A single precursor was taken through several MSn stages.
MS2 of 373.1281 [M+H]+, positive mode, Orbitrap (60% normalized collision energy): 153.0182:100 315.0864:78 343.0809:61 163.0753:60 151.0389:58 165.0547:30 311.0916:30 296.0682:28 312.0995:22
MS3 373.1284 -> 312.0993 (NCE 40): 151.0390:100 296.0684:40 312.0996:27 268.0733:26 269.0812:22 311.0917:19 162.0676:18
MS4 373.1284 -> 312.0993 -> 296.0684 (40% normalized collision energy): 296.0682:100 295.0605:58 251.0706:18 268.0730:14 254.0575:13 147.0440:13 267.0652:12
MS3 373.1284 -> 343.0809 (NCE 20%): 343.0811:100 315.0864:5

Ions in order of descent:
C20H21O7+ -(C2H5O2)-> C18H16O5+ -(CH4)-> C17H12O5+
C20H21O7+ -(C2H6)-> C18H15O7+
What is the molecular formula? C20H20O7. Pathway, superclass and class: Shikimates and Phenylpropanoids; Flavonoids. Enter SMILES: COc1ccc(-c2cc(=O)c3c(OC)c(OC)c(OC)cc3o2)cc1OC. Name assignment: Sinensetin. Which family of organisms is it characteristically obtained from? Rutaceae.
